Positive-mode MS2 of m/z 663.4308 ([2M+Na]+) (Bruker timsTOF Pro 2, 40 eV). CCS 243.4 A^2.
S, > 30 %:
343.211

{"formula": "C17H28N4O2", "precursor_ion": "C34H56N8NaO4+", "fragments": "343.211 C17H28N4NaO2+"}
